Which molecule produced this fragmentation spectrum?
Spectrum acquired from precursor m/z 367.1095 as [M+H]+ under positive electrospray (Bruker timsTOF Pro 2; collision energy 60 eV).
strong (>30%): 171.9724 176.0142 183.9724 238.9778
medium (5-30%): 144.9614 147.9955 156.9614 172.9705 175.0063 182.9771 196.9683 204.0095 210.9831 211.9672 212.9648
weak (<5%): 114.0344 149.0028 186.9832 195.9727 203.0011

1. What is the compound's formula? C17H20Cl2N4O
2. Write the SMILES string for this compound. CNCC1CCCN(C(=O)c2cnn(-c3ccc(Cl)cc3Cl)c2)C1
